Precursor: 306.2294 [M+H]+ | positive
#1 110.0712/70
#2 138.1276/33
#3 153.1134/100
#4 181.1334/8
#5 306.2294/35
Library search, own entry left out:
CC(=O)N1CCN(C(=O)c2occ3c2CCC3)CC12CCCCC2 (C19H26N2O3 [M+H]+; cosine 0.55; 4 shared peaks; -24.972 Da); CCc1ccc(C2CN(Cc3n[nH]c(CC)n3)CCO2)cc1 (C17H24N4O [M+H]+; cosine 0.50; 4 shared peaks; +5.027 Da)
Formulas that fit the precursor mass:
C16H27N5O (+1.8 ppm), C16H35NS2 (+3.4 ppm), C14H32N3O2P (-3.6 ppm), C15H32ClN3O (-4.2 ppm); 5 CHNOPSFCl formulas within 5 ppm
Determine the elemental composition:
C16H27N5O
Note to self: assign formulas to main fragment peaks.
181.1334 C10H17N2O+; 153.1134 C7H13N4+; 138.1276 C9H16N+; 110.0712 C5H8N3+
Detected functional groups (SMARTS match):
urea; long alkyl chain
What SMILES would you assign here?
CN(Cc1nnc2n1CCC2)C(=O)NC1CCCCCCC1
Instrument:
Orbitrap ID-X
Which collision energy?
NCE 30%
